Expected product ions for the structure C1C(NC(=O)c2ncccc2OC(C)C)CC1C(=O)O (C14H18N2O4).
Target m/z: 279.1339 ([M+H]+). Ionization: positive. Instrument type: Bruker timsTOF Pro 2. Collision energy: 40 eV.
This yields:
66.0340 2 C4H4N+
71.0491 5 C4H7O+
81.0332 2 C5H5O+
94.0291 100 C5H4NO+
98.0605 5 C5H8NO+
99.0446 9 C5H7O2+
116.0713 6 C5H10NO2+
121.0405 13 C6H5N2O+
122.0240 46 C6H4NO2+
139.0507 5 C6H7N2O2+
146.0614 3 C9H8NO+
